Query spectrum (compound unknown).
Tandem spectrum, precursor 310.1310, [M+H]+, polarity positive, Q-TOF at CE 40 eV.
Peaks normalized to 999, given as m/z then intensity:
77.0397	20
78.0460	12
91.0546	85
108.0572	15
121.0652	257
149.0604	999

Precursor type [M+H]+; M(neutral) = 310.1310 - 1.0073 = 309.1237 Da.
Elemental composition C16H15N5O2 (+3.7 ppm, RDBE 12), picked from 31 formulas within 10 ppm.
Fragment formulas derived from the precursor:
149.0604 C9H9O2+, loss of C7H7N5
121.0652 C8H9O+, loss of C8H7N5O
91.0546 C7H7+, loss of C9H9N5O2
Explained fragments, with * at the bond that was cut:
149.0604 *C(=O)c1ccc(OC)cc1C
121.0652 *c1ccc(OC)cc1C
91.0546 *c1ccc(*)c(C)c1
Top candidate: 4-methoxy-2-methyl-N-[3-(1H-1,2,3,4-tetrazol-5-yl)phenyl]benzamide, C16H15N5O2, SMILES COc1ccc(C(=O)Nc2cccc(-c3nnn[nH]3)c2)c(C)c1
